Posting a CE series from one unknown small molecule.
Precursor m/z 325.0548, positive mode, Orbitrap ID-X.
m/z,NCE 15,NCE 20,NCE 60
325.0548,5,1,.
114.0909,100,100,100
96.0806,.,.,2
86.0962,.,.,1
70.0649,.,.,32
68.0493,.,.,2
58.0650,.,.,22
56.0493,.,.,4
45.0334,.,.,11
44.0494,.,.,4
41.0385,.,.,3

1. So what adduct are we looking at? [M+H]+
2. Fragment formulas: 114.0909 C6H12NO+; 70.0649 C4H8N+; 58.0650 C3H8N+; 45.0334 C2H5O+
3. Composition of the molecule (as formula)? C14H17BrN2O2
4. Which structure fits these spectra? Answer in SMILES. OCCN(CCc1nc2cc(Br)ccc2o1)C1CC1
